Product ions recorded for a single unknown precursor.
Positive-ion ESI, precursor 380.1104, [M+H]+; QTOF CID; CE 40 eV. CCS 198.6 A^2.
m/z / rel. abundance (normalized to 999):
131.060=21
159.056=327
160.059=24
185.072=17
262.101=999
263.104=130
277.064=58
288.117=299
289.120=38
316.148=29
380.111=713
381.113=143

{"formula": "C17H21N3O3S2", "smiles": "C(=O)(c1ccc2c(c1)nc(C)n2C1CCS(=O)(=O)C1)N1CCSCC1"}
